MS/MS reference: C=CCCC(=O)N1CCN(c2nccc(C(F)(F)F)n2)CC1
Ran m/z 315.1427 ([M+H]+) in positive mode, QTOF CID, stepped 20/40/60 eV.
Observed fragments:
strong (>30%): 190.0594 [C7H7F3N3+] 233.1017 [C9H12F3N4+] 315.1435 [C14H18F3N4O+]
medium (5-30%): 169.0453 170.0526 [C7H6F2N3+] 216.0749 [C9H9F3N3+] 217.0715 [C8H8F3N4+]
weak (<5%): 147.0168 [C5H2F3N2+]
